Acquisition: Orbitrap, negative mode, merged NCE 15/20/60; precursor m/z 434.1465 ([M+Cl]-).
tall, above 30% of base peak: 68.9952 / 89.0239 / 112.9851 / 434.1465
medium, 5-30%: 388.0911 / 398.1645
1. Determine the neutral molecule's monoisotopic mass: 399.1770
2. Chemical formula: C19H24F3N3O3
3. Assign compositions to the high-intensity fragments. 68.9952 CF3-
4. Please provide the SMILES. CC(C)N(CC(N)=O)C(=O)C1CCN(C(=O)c2ccc(C(F)(F)F)cc2)CC1
